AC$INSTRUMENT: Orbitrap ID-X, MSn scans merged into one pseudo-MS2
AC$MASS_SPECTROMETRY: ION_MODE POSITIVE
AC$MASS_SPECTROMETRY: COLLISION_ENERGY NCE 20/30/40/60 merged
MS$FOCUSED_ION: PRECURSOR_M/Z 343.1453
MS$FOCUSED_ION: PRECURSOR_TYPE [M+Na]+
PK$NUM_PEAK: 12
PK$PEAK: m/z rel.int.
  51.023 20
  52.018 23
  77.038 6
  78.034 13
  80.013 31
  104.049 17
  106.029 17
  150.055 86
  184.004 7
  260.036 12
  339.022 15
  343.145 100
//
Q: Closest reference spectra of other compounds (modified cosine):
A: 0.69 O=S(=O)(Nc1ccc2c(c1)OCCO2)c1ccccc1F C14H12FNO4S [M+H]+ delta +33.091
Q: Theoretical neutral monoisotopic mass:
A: 320.1558
Q: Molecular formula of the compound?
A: C17H24N2O2S
Q: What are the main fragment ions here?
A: 77.038 C6H5+, 51.023 C4H3+
Q: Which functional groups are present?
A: sulfonamide; benzene ring; pyridine
Q: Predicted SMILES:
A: CCCCN(CCCC)S(=O)(=O)c1cccc2cccnc12
